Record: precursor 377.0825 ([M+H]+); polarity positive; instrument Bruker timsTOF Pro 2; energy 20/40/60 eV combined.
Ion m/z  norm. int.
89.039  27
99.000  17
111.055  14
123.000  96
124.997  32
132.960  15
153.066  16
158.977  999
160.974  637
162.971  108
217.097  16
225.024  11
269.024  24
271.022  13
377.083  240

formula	C19H18Cl2N2O2
groups	amide; benzene ring; pyridine; aryl chloride
smiles	O=C(CC1C=CCC1)Nc1ccc(=O)n(Cc2ccc(Cl)c(Cl)c2)c1
